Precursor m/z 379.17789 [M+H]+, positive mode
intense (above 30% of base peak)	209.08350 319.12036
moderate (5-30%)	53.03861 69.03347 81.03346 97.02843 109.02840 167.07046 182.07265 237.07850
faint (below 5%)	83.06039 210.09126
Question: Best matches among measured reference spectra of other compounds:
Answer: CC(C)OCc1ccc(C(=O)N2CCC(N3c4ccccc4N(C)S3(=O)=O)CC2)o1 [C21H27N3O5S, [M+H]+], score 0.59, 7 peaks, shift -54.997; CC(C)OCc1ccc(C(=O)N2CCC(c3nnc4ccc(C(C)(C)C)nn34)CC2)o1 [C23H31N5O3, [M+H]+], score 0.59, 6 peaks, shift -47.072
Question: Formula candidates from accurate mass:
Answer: C19H27N2O4P (-0.6 ppm), C18H23FN4O4 (+0.7 ppm), C14H28F2O9 (+1.3 ppm), C15H24F2N4O5 (-2.3 ppm), C15H27ClF4N2O2 (+2.4 ppm); 41 CHNOPSFCl formulas within 5 ppm
Question: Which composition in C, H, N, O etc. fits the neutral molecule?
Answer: C18H23FN4O4
Question: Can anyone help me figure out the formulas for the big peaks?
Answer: 319.12036 C15H16FN4O3+, 209.08350 C9H10FN4O+, 81.03346 C5H5O+
Question: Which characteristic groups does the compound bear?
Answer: amide; piperazine; furan; pyrimidine; aryl fluoride
Question: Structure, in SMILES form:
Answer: Cc1nc(N2CCN(C(=O)c3ccc(COC(C)C)o3)CC2)[nH]c(=O)c1F
Question: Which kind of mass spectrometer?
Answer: Orbitrap ID-X
Question: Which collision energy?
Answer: NCE 20/30/60 merged
